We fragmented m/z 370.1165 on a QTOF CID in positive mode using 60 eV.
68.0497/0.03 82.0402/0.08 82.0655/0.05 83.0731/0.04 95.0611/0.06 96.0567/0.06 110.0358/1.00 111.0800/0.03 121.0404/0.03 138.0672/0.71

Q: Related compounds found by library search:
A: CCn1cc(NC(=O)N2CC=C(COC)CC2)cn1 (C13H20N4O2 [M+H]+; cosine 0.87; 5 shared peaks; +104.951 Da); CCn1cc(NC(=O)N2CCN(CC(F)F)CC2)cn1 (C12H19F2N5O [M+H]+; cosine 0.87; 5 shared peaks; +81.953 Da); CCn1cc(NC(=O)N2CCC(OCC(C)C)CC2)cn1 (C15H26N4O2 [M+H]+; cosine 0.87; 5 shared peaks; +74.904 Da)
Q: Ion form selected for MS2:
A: [M+H]+
Q: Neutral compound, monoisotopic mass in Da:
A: 369.1082
Q: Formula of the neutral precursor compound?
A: C12H18F3N5O3S
Q: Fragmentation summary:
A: 83.0731 C5H9N+, 82.0655 C5H8N+, 82.0402 C3H4N3+
Q: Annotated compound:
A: 3-(1-ethyl-1H-pyrazol-4-yl)-1-(1-trifluoromethanesulfonylpiperidin-4-yl)urea
Q: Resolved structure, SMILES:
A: CCn1cc(NC(=O)NC2CCN(S(=O)(=O)C(F)(F)F)CC2)cn1
